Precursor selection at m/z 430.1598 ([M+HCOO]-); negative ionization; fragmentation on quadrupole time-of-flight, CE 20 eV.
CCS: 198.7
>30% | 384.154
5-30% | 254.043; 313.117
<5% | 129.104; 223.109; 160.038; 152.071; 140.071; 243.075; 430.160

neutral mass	385.1613
formula	C18H22F3N3O3
fragments	384.154 C18H21F3N3O3-; 313.117 C15H16F3N2O2-; 254.043 C12H7F3NO2-; 223.109 C11H15N2O3-; 160.038 C7H5F3N-; 152.071 C8H10NO2-; 129.104 C6H13N2O-
groups	amide; lactam; benzene ring; trifluoromethyl
smiles	CCNC(=O)CN(CC)C(=O)C1CC(=O)N(c2cccc(C(F)(F)F)c2)C1
name	N-ethyl-2-(N-ethyl-1-{5-oxo-1-[3-(trifluoromethyl)phenyl]pyrrolidin-3-yl}formamido)acetamide
